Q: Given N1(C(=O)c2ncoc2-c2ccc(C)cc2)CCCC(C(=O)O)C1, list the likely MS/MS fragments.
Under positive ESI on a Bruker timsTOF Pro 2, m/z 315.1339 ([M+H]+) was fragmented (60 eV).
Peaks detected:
mz,intensity
103.0550,100
119.0497,94
130.0656,76
91.0550,55
77.0396,10
158.0609,9
128.0497,3
104.0485,3
